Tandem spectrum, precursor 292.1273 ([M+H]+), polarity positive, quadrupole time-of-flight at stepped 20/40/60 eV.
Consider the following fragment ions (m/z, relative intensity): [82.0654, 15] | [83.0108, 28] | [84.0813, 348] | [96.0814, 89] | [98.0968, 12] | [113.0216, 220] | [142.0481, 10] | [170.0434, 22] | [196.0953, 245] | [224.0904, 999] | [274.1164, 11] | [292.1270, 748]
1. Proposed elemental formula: C12H16F3N3O2
2. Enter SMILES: O=C(COCC(F)(F)F)N1CCCC(n2cccn2)C1
